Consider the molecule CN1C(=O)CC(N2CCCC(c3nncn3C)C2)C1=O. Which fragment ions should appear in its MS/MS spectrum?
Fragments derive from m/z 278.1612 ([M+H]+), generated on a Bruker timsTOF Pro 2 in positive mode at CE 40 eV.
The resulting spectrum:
mz,intensity
219.124,3
191.130,2
167.130,18
155.082,51
150.103,9
138.103,100
136.081,16
127.087,2
113.071,8
112.040,12
110.072,16
108.081,3
98.072,5
97.064,6
84.045,3
CCS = 162.8
